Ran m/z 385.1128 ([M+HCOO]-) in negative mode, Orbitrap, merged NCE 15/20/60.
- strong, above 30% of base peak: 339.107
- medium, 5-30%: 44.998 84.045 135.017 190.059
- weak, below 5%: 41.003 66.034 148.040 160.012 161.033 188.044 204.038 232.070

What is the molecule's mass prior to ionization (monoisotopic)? 340.1147. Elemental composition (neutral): C15H15F3N4O2. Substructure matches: amide; pyridine; pyrazole; trifluoromethyl. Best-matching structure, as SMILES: O=C(CCc1ccc(=O)[nH]c1)N1CCn2nc(C(F)(F)F)cc2C1.
